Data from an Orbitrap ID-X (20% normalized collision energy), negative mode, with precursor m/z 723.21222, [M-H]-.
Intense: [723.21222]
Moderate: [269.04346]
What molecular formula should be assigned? C33H40O18
Biosynthetic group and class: Shikimates and Phenylpropanoids > Flavonoids > Flavones
Structure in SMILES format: CC1OC(OCC2OC(Oc3cc(O)c4c(=O)cc(-c5ccc(O)cc5)oc4c3)C(OC3OC(C)C(O)C(O)C3O)C(O)C2O)C(O)C(O)C1O
Which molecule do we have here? Ligustroflavone
Genus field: Ligustrum
